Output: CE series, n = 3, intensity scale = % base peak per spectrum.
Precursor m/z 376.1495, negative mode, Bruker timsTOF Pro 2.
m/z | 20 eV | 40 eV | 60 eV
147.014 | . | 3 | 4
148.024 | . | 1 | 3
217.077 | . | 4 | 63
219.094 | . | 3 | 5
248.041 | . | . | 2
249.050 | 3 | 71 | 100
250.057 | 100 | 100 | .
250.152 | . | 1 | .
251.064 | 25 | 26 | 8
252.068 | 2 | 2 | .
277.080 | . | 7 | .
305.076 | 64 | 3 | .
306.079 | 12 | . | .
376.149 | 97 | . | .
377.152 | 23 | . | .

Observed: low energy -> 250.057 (C15H10N2S-) base peak; high energy -> 249.050 (C15H9N2S-) base peak.
ADDUCT	[M-H]-
FRAGMENTS	305.076 C18H13N2OS-, 250.057 C15H10N2S-, 249.050 C15H9N2S-, 217.077 C15H9N2-
FORMULA	C22H23N3OS
SMILES	CC(Sc1nc(-c2ccccc2)c(-c2ccccc2)[nH]1)C(=O)N1CCCC1
NAME	2-[(4,5-diphenyl-1H-imidazol-2-yl)sulfanyl]-1-(pyrrolidin-1-yl)propan-1-one
